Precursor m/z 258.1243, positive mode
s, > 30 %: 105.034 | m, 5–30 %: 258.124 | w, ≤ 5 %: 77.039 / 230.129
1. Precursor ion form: [M+H]+
2. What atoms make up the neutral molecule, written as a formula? C14H15N3O2
3. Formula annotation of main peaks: 230.129 C13H16N3O+, 105.034 C7H5O+, 77.039 C6H5+
4. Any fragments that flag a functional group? 105.034 = benzoyl; 77.039 = phenyl
5. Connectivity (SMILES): O=C(c1ccccc1)N1CCCC(c2ncon2)C1
6. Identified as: 1-benzoyl-3-(1,2,4-oxadiazol-3-yl)piperidine
7. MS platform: Bruker timsTOF Pro 2
8. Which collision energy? 20 eV
9. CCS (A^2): 153.0
